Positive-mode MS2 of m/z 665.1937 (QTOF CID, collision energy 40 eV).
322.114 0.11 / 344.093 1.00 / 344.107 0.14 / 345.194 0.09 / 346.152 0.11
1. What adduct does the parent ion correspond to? [2M+Na]+
2. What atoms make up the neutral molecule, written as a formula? C17H12FN5O
